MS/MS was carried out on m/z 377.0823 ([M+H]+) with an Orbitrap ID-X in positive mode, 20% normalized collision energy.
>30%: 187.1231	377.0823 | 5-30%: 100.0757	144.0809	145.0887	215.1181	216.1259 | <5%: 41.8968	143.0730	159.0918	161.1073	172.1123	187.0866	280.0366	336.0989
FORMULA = C19H18Cl2N2O2
SMILES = CC(Oc1ccc(Cl)cc1Cl)C(=O)NN=C1CCCc2ccccc21
